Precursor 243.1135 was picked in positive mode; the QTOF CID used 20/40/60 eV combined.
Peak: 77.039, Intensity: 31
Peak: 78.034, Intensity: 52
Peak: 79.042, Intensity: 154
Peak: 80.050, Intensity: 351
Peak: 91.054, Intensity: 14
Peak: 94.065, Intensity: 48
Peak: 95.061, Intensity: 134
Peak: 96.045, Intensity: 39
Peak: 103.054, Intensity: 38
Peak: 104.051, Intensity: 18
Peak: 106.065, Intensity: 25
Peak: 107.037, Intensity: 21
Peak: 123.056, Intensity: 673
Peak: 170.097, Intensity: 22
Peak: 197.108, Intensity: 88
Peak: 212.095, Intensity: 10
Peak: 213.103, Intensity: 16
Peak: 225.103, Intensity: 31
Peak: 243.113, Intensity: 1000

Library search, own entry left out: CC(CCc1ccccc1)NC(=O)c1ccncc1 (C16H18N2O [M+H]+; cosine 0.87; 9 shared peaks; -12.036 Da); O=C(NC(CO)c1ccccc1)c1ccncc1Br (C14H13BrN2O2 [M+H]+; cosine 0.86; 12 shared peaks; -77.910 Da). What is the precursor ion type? [M+H]+. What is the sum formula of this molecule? C14H14N2O2. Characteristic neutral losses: H2O (water) to 225.103. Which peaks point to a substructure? 77.039 = phenyl. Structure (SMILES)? O=C(NC(CO)c1ccccc1)c1ccncc1.
